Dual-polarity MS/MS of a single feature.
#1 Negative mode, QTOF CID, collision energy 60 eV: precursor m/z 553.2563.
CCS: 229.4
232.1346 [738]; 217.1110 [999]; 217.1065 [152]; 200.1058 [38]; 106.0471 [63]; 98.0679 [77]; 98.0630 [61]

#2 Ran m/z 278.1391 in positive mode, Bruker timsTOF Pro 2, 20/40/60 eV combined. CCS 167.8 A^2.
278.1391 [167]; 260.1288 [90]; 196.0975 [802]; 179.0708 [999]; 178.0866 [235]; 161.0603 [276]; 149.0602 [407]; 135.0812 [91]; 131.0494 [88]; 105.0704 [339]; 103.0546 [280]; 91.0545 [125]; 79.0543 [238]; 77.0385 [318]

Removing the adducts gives 277.1318 from 553.2563 as [2M-H]-, 277.1318 from 278.1391 as [M+H]+.
1. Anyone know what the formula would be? C15H19NO4
2. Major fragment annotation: from the [M+H]+ precursor, 196.0975 C10H14NO3+; 179.0708 C10H11O3+; 149.0602 C9H9O2+; 105.0704 C8H9+; 77.0385 C6H5+
3. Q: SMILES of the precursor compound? COc1cc(C(=O)O)ccc1CCNC(=O)C1CCC1
